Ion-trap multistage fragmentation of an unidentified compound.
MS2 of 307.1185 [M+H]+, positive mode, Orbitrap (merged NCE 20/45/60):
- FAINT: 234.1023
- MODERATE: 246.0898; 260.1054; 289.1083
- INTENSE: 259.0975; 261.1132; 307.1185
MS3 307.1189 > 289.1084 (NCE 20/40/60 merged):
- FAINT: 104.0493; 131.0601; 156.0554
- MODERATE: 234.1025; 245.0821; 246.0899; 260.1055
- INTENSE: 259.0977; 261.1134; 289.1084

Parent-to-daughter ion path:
C17H15N4O2+ -(H2O)-> C17H13N4O+
FORMULA: C17H14N4O2
SMILES: n1cccc(-c2ccnc(Nc3cc(C(=O)O)ccc3C)n2)c1
